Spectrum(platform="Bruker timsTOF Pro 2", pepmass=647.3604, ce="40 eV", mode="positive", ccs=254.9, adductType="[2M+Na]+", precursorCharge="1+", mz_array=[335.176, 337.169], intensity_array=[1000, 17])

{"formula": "C16H28N2O2S"}
